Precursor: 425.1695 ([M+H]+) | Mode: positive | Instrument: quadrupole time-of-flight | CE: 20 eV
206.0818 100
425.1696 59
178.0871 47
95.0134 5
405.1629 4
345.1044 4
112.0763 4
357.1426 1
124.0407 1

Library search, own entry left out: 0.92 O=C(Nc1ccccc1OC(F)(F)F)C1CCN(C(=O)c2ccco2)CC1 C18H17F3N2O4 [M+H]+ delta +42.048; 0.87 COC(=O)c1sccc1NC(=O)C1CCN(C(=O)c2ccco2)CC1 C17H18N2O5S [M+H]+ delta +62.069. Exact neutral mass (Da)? 424.1610. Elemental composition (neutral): C21H23F3N2O4. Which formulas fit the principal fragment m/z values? 405.1629 C21H23F2N2O4+; 345.1044 C18H15F2N2O3+; 112.0763 C6H10NO+. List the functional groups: amide; benzene ring; piperidine; furan; trifluoromethyl. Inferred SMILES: CCCOc1ccc(C(F)(F)F)cc1NC(=O)C1CCN(C(=O)c2ccco2)CC1.
